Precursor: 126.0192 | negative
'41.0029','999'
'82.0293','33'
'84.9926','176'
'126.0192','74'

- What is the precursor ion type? [M-H]-
- Possible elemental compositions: C3H7F2NS (-2.0 ppm), C5H5NO3 (-3.7 ppm)
- Which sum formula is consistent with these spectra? C5H5NO3
- Which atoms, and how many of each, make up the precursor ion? C5H4NO3-
- Name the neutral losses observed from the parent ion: CO2 (carbon dioxide) to 82.0293
- Identify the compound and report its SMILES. Cc1nocc1C(=O)O
- Which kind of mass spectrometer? Orbitrap ID-X
- Which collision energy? NCE 15%
